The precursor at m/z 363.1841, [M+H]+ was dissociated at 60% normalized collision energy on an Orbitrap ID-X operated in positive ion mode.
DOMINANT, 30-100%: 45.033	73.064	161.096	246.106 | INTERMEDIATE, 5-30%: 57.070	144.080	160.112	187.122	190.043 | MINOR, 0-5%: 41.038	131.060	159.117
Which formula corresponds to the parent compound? C18H26N4O2S. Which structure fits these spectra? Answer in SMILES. COCCCn1c(SCC(N)=O)nnc1-c1ccc(C(C)(C)C)cc1. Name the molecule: 2-[[5-(4-tert-butylphenyl)-4-(3-methoxypropyl)-1,2,4-triazol-3-yl]sulfanyl]acetamide.
